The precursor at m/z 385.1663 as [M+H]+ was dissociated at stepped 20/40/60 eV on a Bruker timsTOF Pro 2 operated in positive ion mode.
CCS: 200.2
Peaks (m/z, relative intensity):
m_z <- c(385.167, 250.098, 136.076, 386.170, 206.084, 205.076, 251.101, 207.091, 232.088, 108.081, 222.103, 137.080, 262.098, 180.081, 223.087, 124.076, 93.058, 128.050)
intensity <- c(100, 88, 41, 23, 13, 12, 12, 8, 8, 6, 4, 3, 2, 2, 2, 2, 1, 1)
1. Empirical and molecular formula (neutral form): C23H20N4O2
2. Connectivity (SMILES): O=C(NCc1c(C)cc(C)[nH]c1=O)c1cc(-c2ccncc2)nc2ccccc12
3. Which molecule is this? N-[(4,6-dimethyl-2-oxo-1,2-dihydropyridin-3-yl)methyl]-2-(pyridin-4-yl)quinoline-4-carboxamide
